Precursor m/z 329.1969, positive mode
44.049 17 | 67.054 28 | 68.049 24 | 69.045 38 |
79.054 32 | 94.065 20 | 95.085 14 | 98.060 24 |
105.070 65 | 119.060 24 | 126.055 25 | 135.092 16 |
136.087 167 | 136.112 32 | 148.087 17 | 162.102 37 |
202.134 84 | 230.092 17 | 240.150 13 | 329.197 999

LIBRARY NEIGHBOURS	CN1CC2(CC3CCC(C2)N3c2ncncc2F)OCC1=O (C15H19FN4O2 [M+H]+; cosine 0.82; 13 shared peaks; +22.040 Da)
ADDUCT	[M+H]+
NEUTRAL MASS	328.1899
CANDIDATE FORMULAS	C14H29FO7 (-0.3 ppm), C18H24N4O2 (-0.9 ppm), C10H28N6O4S (+1.1 ppm), C11H24N10S (-3.0 ppm), C15H30F2O3S (+3.8 ppm); 16 CHNOPSFCl formulas within 5 ppm
FORMULA	C18H24N4O2
SMILES	CN1CC2(CC3CCC(C2)N3c2ccnc(C3CC3)n2)OCC1=O
INSTRUMENT	Orbitrap ID-X
COLLISION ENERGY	stepped or merged NCE 20/60/75
